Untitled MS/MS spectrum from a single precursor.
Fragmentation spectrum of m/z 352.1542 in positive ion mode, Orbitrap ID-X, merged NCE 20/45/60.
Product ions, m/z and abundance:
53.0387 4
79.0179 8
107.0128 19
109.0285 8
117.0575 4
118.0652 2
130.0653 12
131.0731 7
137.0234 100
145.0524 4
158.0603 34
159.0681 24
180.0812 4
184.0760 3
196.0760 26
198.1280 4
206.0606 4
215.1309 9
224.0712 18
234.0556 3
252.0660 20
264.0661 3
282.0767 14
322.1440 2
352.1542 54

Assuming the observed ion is [M+H]+, M is 352.1542 - 1.0073 = 351.1469 Da.
The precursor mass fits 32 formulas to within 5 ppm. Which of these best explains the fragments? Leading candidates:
C19H23F2NOS +0.2 ppm, 85%
C21H21NO4 -0.4 ppm, 100%
C14H18FN7O3 +4.0 ppm, 89%
Result: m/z 282.0767 explained (C16H12NO4+, C21H21NO4); not explained (C14H18FN7O3).
Formula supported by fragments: C21H21NO4, -0.4 ppm, RDBE 12.
Annotated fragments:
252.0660 C15H10NO3+, loss of C6H12O
224.0712 C14H10NO2+, loss of C7H12O2
196.0760 C13H10NO+, loss of C8H12O3
159.0681 C10H9NO+, loss of C11H13O3
158.0603 C10H8NO+, loss of C11H14O3
137.0234 C7H5O3+, loss of C14H17NO
107.0128 C6H3O2+, loss of C15H19NO2
Annotation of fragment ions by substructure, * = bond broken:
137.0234 *Oc1cc2c(cc1*)OCO2
The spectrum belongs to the C21H21NO4 compound CCCCCN1C(=O)C2(COc3cc4c(cc32)OCO4)c2ccccc21.
